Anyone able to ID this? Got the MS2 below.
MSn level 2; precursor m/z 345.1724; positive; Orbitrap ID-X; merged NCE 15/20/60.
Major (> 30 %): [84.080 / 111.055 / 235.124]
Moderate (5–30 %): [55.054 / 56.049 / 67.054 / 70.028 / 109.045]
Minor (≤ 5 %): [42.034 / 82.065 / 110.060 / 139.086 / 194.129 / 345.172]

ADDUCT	[M+H]+
NEUTRAL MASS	344.1649
PRECURSOR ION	C18H22FN4O2+
FRAGMENTS	235.124 C13H16FN2O+; 111.055 C5H7N2O+; 109.045 C7H6F+; 84.080 C5H10N+; 70.028 C3H4NO+; 67.054 C5H7+; 56.049 C3H6N+; 55.054 C4H7+
DIAGNOSTIC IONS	109.045 = fluorobenzyl; 84.080 = tetrahydropyridinium (piperidine type)
FORMULA	C18H21FN4O2
RDBE	10
SMILES	Cc1nccc(OC2CCN(C(=O)NCc3ccc(F)cc3)CC2)n1
